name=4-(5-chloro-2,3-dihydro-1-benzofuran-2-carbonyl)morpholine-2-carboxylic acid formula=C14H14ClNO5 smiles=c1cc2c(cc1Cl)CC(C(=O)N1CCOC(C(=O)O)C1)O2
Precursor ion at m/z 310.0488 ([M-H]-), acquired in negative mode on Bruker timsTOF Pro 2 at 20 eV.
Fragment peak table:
130.0509 : 11 / 178.9906 : 2
192.0216 : 2 / 197.0001 : 2
222.0328 : 43 / 240.0431 : 4
266.0588 : 86 / 310.0489 : 100
CCS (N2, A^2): 171.5
